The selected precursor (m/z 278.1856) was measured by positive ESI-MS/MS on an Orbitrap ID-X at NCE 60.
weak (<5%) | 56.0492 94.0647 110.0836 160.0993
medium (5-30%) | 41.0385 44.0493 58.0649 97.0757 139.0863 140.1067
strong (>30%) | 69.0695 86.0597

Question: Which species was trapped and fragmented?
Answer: [M+H]+
Question: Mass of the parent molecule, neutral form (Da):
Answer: 277.1790
Question: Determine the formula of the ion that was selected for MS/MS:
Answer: C15H24N3O2+
Question: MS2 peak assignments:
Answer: 140.1067 C8H14NO+, 139.0863 C7H11N2O+, 97.0757 C5H9N2+, 86.0597 C4H8NO+, 69.0695 C5H9+, 58.0649 C3H8N+, 44.0493 C2H6N+, 41.0385 C3H5+
Question: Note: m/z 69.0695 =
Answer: C5H9+
Question: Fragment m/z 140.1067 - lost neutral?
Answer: C7H10N2O
Question: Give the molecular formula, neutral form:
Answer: C15H23N3O2
Question: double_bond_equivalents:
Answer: 6
Question: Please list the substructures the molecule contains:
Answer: amide, morpholine, pyrazole
Question: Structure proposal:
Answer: Cc1n[nH]c(C)c1C1COCCN1C(=O)C1CCCC1
